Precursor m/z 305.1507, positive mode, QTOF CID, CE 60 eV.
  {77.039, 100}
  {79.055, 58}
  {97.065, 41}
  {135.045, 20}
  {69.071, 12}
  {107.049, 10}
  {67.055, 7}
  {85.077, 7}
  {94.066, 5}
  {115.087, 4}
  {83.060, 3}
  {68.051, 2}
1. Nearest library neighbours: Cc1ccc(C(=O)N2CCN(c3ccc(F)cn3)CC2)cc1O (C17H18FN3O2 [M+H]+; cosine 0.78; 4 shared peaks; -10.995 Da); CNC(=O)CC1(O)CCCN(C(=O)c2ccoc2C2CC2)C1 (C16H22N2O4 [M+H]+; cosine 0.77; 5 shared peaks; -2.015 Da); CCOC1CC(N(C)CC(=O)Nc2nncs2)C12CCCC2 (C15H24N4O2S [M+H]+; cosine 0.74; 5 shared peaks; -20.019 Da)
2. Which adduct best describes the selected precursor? [M+H]+
3. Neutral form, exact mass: 304.1423
4. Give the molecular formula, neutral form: C16H20N2O4
5. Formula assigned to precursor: C16H21N2O4+
6. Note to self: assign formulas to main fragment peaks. 107.049 C7H7O+, 97.065 C6H9O+, 79.055 C6H7+, 77.039 C6H5+, 69.071 C5H9+, 67.055 C5H7+
7. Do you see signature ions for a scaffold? 77.039 = phenyl
8. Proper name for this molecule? 2-{3-[2-(methoxymethyl)oxan-2-yl]-1,2,4-oxadiazol-5-yl}-6-methylphenol
9. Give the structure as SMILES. COCC1(c2noc(-c3cccc(C)c3O)n2)CCCCO1
